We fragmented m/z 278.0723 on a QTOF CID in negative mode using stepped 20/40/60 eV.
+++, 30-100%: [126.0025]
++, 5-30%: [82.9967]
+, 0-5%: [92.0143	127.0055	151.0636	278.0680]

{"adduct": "[M-H]-", "neutral_mass": "279.0790", "precursor_ion": "C11H12N5O2S-", "fragments": "126.0025 C5H4NOS-; 82.9967 C4H3S-", "formula": "C11H13N5O2S", "rdbe": "8", "groups": "amide; thiophene", "smiles": "CCn1ncnc1CNC(=O)c1ccc(C(N)=O)s1"}
